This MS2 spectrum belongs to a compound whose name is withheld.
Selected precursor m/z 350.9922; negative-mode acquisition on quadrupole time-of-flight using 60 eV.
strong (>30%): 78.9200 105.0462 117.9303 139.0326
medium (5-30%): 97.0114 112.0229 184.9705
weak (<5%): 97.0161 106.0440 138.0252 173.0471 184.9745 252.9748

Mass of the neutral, [M-H]- basis: 350.9922 + 1.0073 = 351.9995 Da
Elemental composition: C13H13BrN4OS, +0.4 ppm, RDBE 9.
Can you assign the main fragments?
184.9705 C6H6BrN2-, loss of C7H6N2OS
139.0326 C6H7N2S-, loss of C7H5BrN2O
112.0229 C5H6NS-, loss of C8H6BrN3O
105.0462 C6H5N2-, loss of C7H7BrN2OS
78.9200 Br-, loss of C13H12N4OS; bromide
Putative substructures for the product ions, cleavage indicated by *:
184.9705 *c1[nH]nc(C2CC2)c1Br
139.0326 *Nc1nc2c(s1)CCC2
105.0462 *c1[nH]nc(C2CC2)c1*
Spectrum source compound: O=C(Nc1nc2c(s1)CCC2)c1[nH]nc(C2CC2)c1Br, C13H13BrN4OS.
Isomers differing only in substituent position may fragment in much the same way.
